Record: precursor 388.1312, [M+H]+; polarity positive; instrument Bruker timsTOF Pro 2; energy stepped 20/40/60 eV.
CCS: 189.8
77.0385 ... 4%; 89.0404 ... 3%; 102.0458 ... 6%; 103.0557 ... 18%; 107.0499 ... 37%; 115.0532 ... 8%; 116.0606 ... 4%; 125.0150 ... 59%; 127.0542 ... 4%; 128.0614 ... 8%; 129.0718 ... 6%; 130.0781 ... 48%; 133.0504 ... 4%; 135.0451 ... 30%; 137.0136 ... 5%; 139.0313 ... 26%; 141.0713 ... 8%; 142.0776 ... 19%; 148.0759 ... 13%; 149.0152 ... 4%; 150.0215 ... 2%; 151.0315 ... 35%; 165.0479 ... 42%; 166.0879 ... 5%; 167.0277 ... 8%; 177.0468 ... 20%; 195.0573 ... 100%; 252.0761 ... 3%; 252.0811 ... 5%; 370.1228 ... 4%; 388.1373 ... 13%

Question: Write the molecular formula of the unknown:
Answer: C21H22ClNO4
Question: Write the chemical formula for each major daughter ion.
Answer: 195.0573 C11H12ClO+, 165.0479 C10H10Cl+, 151.0315 C9H8Cl+, 139.0313 C8H8Cl+, 135.0451 C8H7O2+, 130.0781 C10H10+, 125.0150 C7H6Cl+, 107.0499 C7H7O+
Question: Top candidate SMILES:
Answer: CN(Cc1ccc(C(=O)O)cc1)C(=O)C1(c2cccc(Cl)c2)CCOCC1
